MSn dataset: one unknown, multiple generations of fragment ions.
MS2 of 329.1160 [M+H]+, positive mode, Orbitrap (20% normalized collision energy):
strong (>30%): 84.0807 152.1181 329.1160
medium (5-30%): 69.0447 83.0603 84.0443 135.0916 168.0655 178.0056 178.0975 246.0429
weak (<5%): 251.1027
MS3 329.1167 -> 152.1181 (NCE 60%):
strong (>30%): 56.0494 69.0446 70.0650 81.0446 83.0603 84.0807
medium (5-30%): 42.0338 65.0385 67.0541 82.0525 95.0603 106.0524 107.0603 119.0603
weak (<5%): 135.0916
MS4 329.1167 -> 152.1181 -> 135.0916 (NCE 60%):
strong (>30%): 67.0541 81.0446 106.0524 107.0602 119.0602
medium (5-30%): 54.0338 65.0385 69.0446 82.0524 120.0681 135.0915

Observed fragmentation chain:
C17H18ClN4O+ -(C9H4ClNO)-> C8H14N3+ -(H3N)-> C8H11N2+
Anyone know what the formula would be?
C17H17ClN4O
Suggested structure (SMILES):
O=C(c1cc2cc(Cl)ccc2[nH]1)N1CCCCC1c1ncc[nH]1
Structure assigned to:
5-chloro-2-[2-(1H-imidazol-2-yl)piperidine-1-carbonyl]-1H-indole
